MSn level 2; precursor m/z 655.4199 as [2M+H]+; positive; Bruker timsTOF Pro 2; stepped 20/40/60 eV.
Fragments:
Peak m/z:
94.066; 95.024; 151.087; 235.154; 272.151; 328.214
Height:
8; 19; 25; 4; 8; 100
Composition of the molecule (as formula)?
C18H25N5O
IHD?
9
Which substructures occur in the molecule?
amide, tertiary amine, pyridine, piperazine, pyrazole
Which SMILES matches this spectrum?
N1(C(=O)c2cnn(C(C)(C)C)c2)CCN(Cc2cccnc2)CC1
